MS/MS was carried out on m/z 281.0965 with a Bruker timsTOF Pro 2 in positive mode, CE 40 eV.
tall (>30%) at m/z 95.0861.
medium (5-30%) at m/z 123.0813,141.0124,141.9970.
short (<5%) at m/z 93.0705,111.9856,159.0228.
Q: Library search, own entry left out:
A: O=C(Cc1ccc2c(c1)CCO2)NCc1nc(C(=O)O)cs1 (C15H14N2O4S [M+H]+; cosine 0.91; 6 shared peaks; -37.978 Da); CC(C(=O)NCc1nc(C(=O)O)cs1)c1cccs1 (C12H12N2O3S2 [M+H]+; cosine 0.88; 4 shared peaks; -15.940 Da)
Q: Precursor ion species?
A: [M+H]+
Q: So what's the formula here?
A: C13H16N2O3S
Q: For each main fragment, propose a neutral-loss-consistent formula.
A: 141.9970 C5H4NO2S+; 141.0124 C5H5N2OS+; 123.0813 C8H11O+; 111.9856 C4H2NOS+; 95.0861 C7H11+
Q: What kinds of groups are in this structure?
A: carboxylic acid; amide; thiazole
Q: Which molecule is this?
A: 2-[({bicyclo[2.2.1]heptan-2-yl}formamido)methyl]-1,3-thiazole-4-carboxylic acid
Q: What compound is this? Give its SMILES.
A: O=C(O)c1csc(CNC(=O)C2CC3CCC2C3)n1
